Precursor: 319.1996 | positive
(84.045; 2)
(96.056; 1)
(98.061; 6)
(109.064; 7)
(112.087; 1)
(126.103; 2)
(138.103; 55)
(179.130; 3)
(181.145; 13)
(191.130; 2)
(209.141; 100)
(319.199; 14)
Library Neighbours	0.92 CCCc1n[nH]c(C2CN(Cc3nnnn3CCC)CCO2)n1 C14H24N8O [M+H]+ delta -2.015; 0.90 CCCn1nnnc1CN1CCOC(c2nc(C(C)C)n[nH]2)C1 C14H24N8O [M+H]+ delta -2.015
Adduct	[M+H]+
Formula	C14H22N8O
Fragments	209.141 C10H17N4O+; 181.145 C9H17N4+; 179.130 C9H15N4+; 138.103 C7H12N3+; 98.061 C5H8NO+
Groups	tertiary amine; morpholine
Name	4-[(1-cyclopropyl-1H-1,2,3,4-tetrazol-5-yl)methyl]-2-(3-propyl-1H-1,2,4-triazol-5-yl)morpholine
Smiles	CCCc1n[nH]c(C2CN(Cc3nnnn3C3CC3)CCO2)n1
Instrument	Bruker timsTOF Pro 2
Collision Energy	20/40/60 eV combined
Ccs	174.9
